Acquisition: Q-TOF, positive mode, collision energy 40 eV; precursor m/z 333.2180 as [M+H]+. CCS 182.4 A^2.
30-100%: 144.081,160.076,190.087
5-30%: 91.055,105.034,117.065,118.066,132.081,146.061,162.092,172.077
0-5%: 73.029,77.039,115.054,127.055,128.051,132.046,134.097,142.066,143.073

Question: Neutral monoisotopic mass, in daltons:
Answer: 332.2100
Question: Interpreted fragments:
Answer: 190.087 C11H12NO2+, 172.077 C11H10NO+, 160.076 C10H10NO+, 146.061 C9H8NO+, 144.081 C10H10N+, 132.081 C9H10N+, 118.066 C8H8N+, 105.034 C7H5O+
Question: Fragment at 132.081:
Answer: C9H10N+
Question: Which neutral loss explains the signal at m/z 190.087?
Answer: C8H17NO
Question: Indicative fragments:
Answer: 105.034 = benzoyl
Question: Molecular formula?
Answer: C19H28N2O3
Question: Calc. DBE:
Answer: 7
Question: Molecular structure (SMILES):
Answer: c1(N2CCOCC2)ccccc1C(=O)NC(CCO)C1CCCC1
